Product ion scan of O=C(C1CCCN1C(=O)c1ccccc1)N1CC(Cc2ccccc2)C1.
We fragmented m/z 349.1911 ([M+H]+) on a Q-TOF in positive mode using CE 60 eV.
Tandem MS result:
- strong (> 30 %): 91.0547 [C7H7+]
- medium (5–30 %): 191.0929, 170.0123, 149.0610
- weak (≤ 5 %): 244.1021 [C17H12N2+]
